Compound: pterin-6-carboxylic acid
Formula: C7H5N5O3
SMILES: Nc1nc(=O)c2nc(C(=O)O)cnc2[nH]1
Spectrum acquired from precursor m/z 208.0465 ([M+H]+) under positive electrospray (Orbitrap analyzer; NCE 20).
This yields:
above 30% of base peak: 164.0565 [C6H6N5O+], 208.0464 [C7H6N5O3+]. 5-30%: 180.0514 [C6H6N5O2+]. below 5%: 165.0405 [C6H5N4O2+].
